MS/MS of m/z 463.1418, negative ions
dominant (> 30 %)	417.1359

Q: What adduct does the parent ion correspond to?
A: [M+HCOO]-
Q: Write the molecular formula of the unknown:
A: C18H20ClFN8O
Q: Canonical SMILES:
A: CCn1nnc2c(N3CCN(CC(=O)Nc4ccc(F)c(Cl)c4)CC3)ncnc21
Q: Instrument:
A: Orbitrap ID-X
Q: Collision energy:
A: NCE 15%
